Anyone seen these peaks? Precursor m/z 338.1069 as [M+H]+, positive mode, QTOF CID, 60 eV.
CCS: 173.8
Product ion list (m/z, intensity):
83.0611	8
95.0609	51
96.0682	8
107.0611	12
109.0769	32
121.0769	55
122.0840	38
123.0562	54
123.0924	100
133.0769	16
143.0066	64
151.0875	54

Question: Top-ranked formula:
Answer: C16H17ClFN3O2
Question: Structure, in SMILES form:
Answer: Cc1c[nH]c(C2(NC(=O)Cc3cccc(Cl)c3F)CCOC2)n1
Question: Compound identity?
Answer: 2-(3-chloro-2-fluorophenyl)-N-[3-(4-methyl-1H-imidazol-2-yl)oxolan-3-yl]acetamide
